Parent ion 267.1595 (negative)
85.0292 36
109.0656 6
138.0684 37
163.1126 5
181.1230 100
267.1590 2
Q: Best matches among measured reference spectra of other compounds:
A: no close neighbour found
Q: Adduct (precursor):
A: [M-H]-
Q: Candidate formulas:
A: C9H25N4O3P (+1.3 ppm), C13H26F2OS (-1.7 ppm), C16H25FS (+2.5 ppm), C15H24O4 (-2.5 ppm), C8H21FN6O3 (+3.2 ppm); 6 CHNOPSFCl formulas within 5 ppm
Q: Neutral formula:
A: C15H24O4
Q: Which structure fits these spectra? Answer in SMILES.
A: C1(C)CCC(C(=O)C(C)C)(C(C)CC(=O)O)CC1=O
Q: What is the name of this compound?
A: Acoric acid
Q: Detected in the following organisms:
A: Solanum lycopersicum
Q: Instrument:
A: Orbitrap ID-X
Q: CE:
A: NCE 30
